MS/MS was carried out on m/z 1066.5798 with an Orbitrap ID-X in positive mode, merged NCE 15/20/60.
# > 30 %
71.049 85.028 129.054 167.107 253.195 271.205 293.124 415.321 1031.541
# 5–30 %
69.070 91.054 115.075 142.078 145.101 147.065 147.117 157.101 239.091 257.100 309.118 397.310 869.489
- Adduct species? [M+NH4]+
- Empirical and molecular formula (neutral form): C51H84O22
- What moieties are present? alcohol; glycoside; steroid-type tetracycle
- Please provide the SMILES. CC(CCC1(O)OC2CC3C4CC=C5CC(OC6OC(CO)C(OC7OC(C)C(O)C(O)C7O)C(O)C6OC6OC(C)C(O)C(O)C6O)CCC5(C)C4CCC3(C)C2C1C)COC1OC(CO)C(O)C(O)C1O
- Has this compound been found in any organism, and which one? Tribulus terrestris, Trigonella foenum-graecum, Asparagus officinalis, among others
